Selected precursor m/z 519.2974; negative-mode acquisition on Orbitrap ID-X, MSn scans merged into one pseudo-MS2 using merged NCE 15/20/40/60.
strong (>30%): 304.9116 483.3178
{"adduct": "[M+Cl]-", "candidate_formulas": "C19H46Cl2N10 (-0.8 ppm), C25H40N8O2 (+1.2 ppm), C21H46ClFN6O3 (-4.9 ppm); 33 CHNOPSFCl formulas within 5 ppm", "formula": "C25H40N8O2", "fragments": "483.3178 C25H39N8O2-", "neutral_losses": "ClH (hydrogen chloride) to 483.3178", "smiles": "CC(=O)NC1CC(NC(C)(C)C)CCC1N1CCC(Nc2ncnc3cc(C(C)(C)C)nn23)C1=O"}
